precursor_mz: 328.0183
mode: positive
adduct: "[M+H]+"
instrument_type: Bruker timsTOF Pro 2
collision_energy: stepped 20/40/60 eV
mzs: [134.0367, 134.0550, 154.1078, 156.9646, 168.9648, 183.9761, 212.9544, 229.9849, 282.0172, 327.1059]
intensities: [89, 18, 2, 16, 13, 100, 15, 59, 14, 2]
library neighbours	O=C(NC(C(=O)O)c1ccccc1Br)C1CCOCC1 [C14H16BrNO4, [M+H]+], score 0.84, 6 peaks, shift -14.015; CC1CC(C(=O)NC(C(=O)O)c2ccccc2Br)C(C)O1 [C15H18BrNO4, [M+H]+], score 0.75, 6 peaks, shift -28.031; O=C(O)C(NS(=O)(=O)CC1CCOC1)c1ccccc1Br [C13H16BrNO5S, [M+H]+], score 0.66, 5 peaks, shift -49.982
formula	C13H14BrNO4
precursor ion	C13H15BrNO4+
fragments	212.9544 C8H6BrO2+; 183.9761 C7H7BrN+; 168.9648 C7H6Br+; 156.9646 C6H6Br+; 134.0367 C8H6O2+
groups	carboxylic acid, amide, benzene ring, aryl bromide
smiles	O=C(NC(C(=O)O)c1ccccc1Br)C1CCOC1
